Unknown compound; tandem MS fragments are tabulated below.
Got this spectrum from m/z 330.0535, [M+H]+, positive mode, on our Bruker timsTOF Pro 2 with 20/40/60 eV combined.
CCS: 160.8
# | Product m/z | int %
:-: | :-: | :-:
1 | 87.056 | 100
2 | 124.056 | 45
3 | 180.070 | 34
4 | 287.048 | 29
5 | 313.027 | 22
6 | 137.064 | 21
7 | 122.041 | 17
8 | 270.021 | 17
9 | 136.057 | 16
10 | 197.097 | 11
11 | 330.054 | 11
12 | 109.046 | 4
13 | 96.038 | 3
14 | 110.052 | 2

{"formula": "C10H11F4N3O3S", "smiles": "FC(F)(F)S(=O)(=O)c1cc(F)ccc1NCCNC(N)=O", "name": "{2-[(4-fluoro-2-trifluoromethanesulfonylphenyl)amino]ethyl}urea"}
